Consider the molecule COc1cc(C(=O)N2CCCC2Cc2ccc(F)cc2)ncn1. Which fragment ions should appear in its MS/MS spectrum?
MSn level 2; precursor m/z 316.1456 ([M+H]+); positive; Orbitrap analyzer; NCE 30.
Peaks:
strong (>30%): 166.0611 [C7H8N3O2+] 109.0445 [C7H6F+] 154.0609 [C6H8N3O2+]
medium (5-30%): 163.0916 [C11H12F+] 316.1461 [C17H19FN3O2+] 298.1361 [C17H17FN3O+] 135.0602 [C9H8F+]
weak (<5%): 67.0539 [C5H7+] 188.0869 [C12H11FN+]
